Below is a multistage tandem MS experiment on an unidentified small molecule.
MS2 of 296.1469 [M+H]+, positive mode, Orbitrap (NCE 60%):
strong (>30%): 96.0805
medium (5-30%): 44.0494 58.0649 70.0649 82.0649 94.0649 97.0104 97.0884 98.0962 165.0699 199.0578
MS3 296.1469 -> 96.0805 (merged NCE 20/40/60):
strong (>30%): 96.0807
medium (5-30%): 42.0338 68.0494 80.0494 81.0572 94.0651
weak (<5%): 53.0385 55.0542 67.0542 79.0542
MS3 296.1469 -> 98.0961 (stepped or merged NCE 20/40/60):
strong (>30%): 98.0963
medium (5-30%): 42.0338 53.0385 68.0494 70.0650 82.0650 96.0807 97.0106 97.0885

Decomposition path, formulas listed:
C19H22NS+ -(C13H12S)-> C6H10N+
C19H22NS+ -(C13H10S)-> C6H12N+
Q: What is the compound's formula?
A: C19H21NS
Q: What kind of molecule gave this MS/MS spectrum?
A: Organoheterocyclic compounds / Cycloheptathiophenes
Q: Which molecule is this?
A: Pizotifen
Q: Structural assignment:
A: CN1CCC(=C2c3ccccc3CCc3sccc32)CC1
